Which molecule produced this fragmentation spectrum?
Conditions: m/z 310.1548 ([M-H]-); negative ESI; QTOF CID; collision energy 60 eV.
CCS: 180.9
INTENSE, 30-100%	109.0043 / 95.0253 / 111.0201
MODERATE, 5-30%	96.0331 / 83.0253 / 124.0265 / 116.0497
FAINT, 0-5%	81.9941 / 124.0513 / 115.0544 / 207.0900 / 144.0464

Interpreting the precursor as [M-H]- gives M = 310.1548 + 1.0073, i.e. 311.1621 Da.
Mass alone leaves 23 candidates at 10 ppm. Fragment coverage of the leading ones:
C18H21N3O2 -4.2 ppm, 99%
C10H22FN5O5 +5.1 ppm, 96%
C15H22FN3O3 -7.9 ppm, 99%
C13H21N5O4 +8.7 ppm, 99%
C16H26NO3P -9.5 ppm, 94%
The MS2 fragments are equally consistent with C18H21N3O2 and with C13H21N5O4; C18H21N3O2 is the formula (-4.2 ppm, RDBE 10).
Fragment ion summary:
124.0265 C5H4N2O2-, loss of C13H16N
116.0497 C8H6N-, loss of C10H14N2O2
111.0201 C4H3N2O2-, loss of C14H17N
109.0043 C4HN2O2-, loss of C14H19N
96.0331 C4H4N2O-, loss of C14H16NO
95.0253 C4H3N2O-, loss of C14H17NO
83.0253 C3H3N2O-, loss of C15H17NO
Verdict: Cc1nocc1NC(=O)N1CC2(CCCC2)C1c1ccccc1 (formula C18H21N3O2).
Stereoisomers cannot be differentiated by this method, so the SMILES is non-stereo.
